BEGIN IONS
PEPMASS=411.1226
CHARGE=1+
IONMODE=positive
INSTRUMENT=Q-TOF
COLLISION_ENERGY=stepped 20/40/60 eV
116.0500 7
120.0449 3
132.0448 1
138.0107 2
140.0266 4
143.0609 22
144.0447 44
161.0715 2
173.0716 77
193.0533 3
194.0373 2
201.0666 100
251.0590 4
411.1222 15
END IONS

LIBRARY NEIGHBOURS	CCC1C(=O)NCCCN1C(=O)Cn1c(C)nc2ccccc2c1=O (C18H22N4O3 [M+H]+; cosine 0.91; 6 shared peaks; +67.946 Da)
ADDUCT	[M+H]+
CANDIDATE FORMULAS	C16H28Cl2F3O2P (-0.7 ppm), C21H19ClN4O3 (+1.8 ppm), C23H19FO6 (-3.0 ppm); 217 CHNOPSFCl formulas within 10 ppm
FORMULA	C21H19ClN4O3
FRAGMENTS	251.0590 C12H12ClN2O2+, 201.0666 C11H9N2O2+, 173.0716 C10H9N2O+, 144.0447 C9H6NO+, 143.0609 C9H7N2+, 140.0266 C7H7ClN+, 116.0500 C8H6N+
GROUPS	amide, lactam, benzene ring, pyrimidine, aryl chloride
SMILES	Cc1nc2ccccc2c(=O)n1CC(=O)NC1CCN(c2ccc(Cl)cc2)C1=O
